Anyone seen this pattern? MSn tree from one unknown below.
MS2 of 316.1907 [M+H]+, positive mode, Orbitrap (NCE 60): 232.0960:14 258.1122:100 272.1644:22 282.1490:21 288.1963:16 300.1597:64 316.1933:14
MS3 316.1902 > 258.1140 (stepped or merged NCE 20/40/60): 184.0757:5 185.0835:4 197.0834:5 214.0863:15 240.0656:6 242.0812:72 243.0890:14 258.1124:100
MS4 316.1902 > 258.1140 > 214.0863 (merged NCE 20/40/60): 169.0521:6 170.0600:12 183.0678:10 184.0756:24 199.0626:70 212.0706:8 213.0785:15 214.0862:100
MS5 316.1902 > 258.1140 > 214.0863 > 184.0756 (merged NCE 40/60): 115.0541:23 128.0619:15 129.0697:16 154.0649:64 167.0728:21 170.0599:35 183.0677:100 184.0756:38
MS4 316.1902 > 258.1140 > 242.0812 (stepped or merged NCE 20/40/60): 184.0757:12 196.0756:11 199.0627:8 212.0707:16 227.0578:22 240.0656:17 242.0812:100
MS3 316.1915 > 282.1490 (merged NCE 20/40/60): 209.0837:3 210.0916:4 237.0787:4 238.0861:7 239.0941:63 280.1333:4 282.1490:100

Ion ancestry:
C19H26NO3+ -(C4H10)-> C15H16NO3+ -(C2H4O)-> C13H12NO2+ -(CH2O)-> C12H10NO+
C19H26NO3+ -(C4H10)-> C15H16NO3+ -(CH4)-> C14H12NO3+
C19H26NO3+ -(CH6O)-> C18H20NO2+
Question: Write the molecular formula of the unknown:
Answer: C19H25NO3
Question: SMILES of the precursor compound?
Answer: COc1cc2c(cc1OC)C1=CC(=O)C(CC(C)C)CN1CC2
